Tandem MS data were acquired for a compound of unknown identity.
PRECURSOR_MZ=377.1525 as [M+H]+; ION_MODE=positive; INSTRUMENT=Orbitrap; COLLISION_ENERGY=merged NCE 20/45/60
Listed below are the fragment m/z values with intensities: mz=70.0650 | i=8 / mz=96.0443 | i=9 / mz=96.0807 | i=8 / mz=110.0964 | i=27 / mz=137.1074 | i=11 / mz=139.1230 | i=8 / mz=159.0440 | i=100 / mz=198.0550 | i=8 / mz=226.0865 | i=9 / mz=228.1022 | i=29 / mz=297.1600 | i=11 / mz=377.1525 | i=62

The [M+H]+ assignment implies a neutral mass of 377.1525 - 1.0073 = 376.1452 Da.
With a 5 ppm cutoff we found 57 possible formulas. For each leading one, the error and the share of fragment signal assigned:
C19H24N2O4S -1.2 ppm, 100%
C17H18F2N6O2 -1.9 ppm, 95%
C12H21FN8O3S +2.9 ppm, 96%
C18H22FN4O2P -3.2 ppm, 100%
Rather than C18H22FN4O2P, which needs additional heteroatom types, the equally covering C19H24N2O4S is selected (-1.2 ppm, RDBE 9).
Formulas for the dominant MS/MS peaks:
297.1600 C18H21N2O2+, loss of CH4O2S
228.1022 C14H14NO2+, loss of C5H11NO2S
159.0440 C10H7O2+, loss of C9H18N2O2S
137.1074 C8H13N2+, loss of C11H12O4S
110.0964 C7H12N+, loss of C12H13NO4S
Give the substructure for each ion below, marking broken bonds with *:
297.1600 *Cc1c(C(=O)N2CCC(N3CCCC3)C2)oc2ccccc12
228.1022 *Cc1c(C(=O)N2CCC(*)C2)oc2ccccc12
159.0440 *Cc1c(C(*)=O)oc2ccccc12
137.1074 *N1CCC(N2CCCC2)C1
This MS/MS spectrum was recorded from CS(=O)(=O)Cc1c(C(=O)N2CCC(N3CCCC3)C2)oc2ccccc12, which has the formula C19H24N2O4S.
